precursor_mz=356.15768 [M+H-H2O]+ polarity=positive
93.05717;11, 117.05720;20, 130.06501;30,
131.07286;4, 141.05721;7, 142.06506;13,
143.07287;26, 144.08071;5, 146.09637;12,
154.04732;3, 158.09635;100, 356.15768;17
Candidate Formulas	C17H22F3N3O3 (-1.0 ppm), C12H28FN5O3S2 (-2.1 ppm), C12H25F2N5O4S (+3.8 ppm), C13H24N7O4P (-4.7 ppm); 38 CHNOPSFCl formulas within 5 ppm
Formula	C17H22F3N3O3
Smiles	c1cccnc1CC1(O)CCN(C(=O)C(C)(C)NC(=O)C(F)(F)F)CC1
Instrument	Orbitrap ID-X, MSn scans merged into one pseudo-MS2
Collision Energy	stepped or merged NCE 20/40/45/60
